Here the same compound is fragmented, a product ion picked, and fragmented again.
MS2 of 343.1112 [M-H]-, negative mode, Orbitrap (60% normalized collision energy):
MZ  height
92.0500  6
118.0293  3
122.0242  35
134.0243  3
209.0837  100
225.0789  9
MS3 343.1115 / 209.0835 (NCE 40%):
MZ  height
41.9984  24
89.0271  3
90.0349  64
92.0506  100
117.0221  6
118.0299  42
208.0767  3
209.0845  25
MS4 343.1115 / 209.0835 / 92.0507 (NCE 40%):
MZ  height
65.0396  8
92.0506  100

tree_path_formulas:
C18H19N2O3S-, minus C4H8NO2S gives C14H11NO-, minus C8H5O gives C6H6N-
Question: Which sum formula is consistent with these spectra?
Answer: C18H20N2O3S
Question: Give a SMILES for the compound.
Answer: Cc1cccc(C(=O)Nc2ccc(S(=O)(=O)N3CCCC3)cc2)c1
